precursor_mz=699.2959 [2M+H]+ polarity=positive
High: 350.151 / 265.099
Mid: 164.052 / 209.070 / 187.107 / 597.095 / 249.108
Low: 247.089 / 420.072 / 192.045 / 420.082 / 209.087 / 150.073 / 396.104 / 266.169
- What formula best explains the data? C17H20FN3O4
- Canonical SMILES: CC(C)NC(=O)OC1CN(C(=O)C2CC(=O)Nc3cc(F)ccc32)C1
- Instrument: Bruker timsTOF Pro 2
- Collision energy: 40 eV
- Collision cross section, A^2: 270.7
